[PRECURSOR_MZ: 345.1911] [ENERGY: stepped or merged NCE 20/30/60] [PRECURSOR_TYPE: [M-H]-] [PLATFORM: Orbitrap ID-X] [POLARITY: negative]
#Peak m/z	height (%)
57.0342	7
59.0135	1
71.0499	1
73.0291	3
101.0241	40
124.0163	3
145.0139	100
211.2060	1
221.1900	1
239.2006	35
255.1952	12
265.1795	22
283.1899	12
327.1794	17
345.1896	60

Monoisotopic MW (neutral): 346.1992
Parent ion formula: C17H29O7-
Which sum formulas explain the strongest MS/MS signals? 239.2006 C15H27O2-; 145.0139 C5H5O5-; 101.0241 C4H5O3-
Which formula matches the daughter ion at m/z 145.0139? C5H5O5-
Lost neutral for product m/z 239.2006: C2H2O5
Based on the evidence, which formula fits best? C17H30O7
Sum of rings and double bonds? 3
Chemical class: Organic acids and derivatives > Carboxylic acids and derivatives > Tricarboxylic acids and derivatives
NP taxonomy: Fatty acids / Fatty Acids and Conjugates / Dicarboxylic acids
Detected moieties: carboxylic acid, alcohol, long alkyl chain
Name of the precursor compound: (3S,4S)-3-hydroxytetradecane-1,3,4-tricarboxylic acid
Which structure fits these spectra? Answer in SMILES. CCCCCCCCCCC(C(=O)O)C(O)(CCC(=O)O)C(=O)O
